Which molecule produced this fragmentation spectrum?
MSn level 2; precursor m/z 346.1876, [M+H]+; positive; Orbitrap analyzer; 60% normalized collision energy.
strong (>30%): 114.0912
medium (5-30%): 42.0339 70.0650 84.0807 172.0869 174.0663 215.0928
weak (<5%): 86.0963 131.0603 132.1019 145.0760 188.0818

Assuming [M+H]+, subtracting the adduct gives 346.1876 - 1.0073 = 345.1803 Da for the neutral.
19 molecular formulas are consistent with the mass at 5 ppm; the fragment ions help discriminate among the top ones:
C9H25ClFN9O2 -0.2 ppm, 89%
C17H23N5O3 +0.7 ppm, 100%
C17H31NO2S2 +2.0 ppm, 88%
Best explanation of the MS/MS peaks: C17H23N5O3 (+0.7 ppm, RDBE 9).
Going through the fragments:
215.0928 C11H11N4O+, loss of C6H13NO2
174.0663 C9H8N3O+, loss of C8H16N2O2
114.0912 C6H12NO+, loss of C11H12N4O2
84.0807 C5H10N+, loss of C12H14N4O3
70.0650 C4H8N+, loss of C13H16N4O3
Which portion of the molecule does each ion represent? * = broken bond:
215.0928 *C(=O)NCc1ccnc(-c2cnn(C)c2)c1
114.0912 *CCN1CCOCC1
Our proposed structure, c1c(-c2cc(CNC(=O)OCCN3CCOCC3)ccn2)cnn1C, matches the formula C17H23N5O3.
